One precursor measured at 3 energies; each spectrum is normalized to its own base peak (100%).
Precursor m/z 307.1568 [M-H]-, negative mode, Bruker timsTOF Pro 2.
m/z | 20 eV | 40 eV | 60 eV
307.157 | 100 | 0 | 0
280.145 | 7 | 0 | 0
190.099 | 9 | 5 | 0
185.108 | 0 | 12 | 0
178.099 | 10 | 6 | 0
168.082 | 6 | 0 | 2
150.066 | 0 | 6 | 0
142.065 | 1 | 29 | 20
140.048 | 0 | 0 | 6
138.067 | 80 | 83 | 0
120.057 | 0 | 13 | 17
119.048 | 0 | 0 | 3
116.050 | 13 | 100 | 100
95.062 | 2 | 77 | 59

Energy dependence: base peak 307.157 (C18H19N4O-) at low CE -> 116.050 (C8H6N-) at high CE.
FRAGMENTS	185.108 C12H13N2-, 178.099 C9H12N3O-, 142.065 C10H8N-, 138.067 C6H8N3O-, 120.057 C6H6N3-, 116.050 C8H6N-, 95.062 C5H7N2-
FORMULA	C18H20N4O
SMILES	Cc1[nH]nc(C(=O)N2CCCC2C(C#N)c2ccccc2)c1C
